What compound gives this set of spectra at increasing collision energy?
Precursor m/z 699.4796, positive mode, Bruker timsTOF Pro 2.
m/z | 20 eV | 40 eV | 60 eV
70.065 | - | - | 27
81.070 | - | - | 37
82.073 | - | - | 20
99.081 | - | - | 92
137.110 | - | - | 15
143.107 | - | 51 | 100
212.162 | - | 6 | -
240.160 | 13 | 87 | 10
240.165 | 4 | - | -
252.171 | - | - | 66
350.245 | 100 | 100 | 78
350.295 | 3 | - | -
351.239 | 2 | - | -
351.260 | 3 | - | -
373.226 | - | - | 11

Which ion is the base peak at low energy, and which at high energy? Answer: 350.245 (C19H32N3O3+) and 143.107 (C8H15O2+), respectively.
ADDUCT: [2M+H]+
FRAGMENTS: 350.245 C19H32N3O3+, 252.171 C13H22N3O2+, 240.160 C13H22NO3+, 143.107 C8H15O2+, 99.081 C6H11O+, 81.070 C6H9+, 70.065 C4H8N+
FORMULA: C19H31N3O3
SMILES: Cc1nn(C)c(C)c1C1CCCN1C(=O)C(C)OCC1CCCCO1
